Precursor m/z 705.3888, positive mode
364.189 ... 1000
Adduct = [2M+Na]+
Neutral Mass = 341.1991
Formula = C21H27NO3
Fragments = 364.189 C21H27NNaO3+
Instrument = Bruker timsTOF Pro 2
Collision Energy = 20/40/60 eV combined
Ccs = 262.5
